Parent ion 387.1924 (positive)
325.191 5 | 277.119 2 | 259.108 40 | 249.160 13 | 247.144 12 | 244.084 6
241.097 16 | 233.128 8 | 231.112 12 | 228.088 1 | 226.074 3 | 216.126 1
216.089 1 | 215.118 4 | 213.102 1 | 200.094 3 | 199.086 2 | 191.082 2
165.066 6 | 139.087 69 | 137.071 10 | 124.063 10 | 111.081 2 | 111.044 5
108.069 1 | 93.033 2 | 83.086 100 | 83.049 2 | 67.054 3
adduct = [M+H]+
neutral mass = 386.1842
formula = C21H26N2O5
precursor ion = C21H27N2O5+
smiles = COc1ccc(NC(=O)C2(C(=O)O)CC=CC2)cc1NC(=O)C1CCCCC1
instrument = Bruker timsTOF Pro 2
collision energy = 40 eV
ccs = 202.2
